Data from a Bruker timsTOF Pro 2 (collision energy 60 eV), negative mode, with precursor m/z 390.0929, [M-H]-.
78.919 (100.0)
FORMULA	C17H22BrN5O
PRECURSOR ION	C17H21BrN5O-
DIAGNOSTIC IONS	78.919 = bromide
SMILES	Cc1c(NC(=O)c2cc(Br)cnc2N(C)C)cnn1C1CCCC1
